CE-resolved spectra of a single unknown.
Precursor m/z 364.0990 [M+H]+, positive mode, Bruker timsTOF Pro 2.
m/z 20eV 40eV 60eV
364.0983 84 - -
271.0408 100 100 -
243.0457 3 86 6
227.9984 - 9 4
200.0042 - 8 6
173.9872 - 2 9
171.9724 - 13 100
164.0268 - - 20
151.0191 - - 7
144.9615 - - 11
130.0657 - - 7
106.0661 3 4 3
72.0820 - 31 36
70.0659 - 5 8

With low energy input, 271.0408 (C12H13Cl2N2O+) is the prominent product ion; with high energy input, 171.9724 (C7H4Cl2N+) is.
Molecular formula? C18H19Cl2N3O
What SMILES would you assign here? CN(CCc1ccccn1)C1CCN(c2ccc(Cl)cc2Cl)C1=O
